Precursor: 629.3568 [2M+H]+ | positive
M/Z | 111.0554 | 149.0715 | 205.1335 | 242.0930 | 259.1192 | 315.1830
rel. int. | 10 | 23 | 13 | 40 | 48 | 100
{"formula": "C17H22N4O2", "fragments": "315.1830 C17H23N4O2+, 259.1192 C13H15N4O2+, 242.0930 C13H12N3O2+", "groups": "amide, aniline nitrogen, benzene ring", "smiles": "CC(C)(C)NC(=O)c1ccc(NCc2nnc(C3CC3)o2)cc1", "instrument": "Bruker timsTOF Pro 2", "collision_energy": "40 eV", "ccs": "250.1"}
